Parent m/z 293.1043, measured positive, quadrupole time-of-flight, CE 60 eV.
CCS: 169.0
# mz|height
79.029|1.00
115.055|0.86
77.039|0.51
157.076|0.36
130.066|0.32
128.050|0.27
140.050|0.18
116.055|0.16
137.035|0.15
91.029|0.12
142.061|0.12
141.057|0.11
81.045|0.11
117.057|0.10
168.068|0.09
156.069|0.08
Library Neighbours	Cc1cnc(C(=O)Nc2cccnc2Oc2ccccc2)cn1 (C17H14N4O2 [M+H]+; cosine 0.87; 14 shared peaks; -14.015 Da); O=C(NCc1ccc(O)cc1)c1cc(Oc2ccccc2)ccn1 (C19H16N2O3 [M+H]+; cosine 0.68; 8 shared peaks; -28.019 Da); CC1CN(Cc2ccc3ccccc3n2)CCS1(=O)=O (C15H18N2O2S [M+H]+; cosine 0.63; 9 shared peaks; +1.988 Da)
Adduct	[M+H]+
Formula	C16H12N4O2
Smiles	O=C(Nc1cccnc1Oc1ccccc1)c1cnccn1
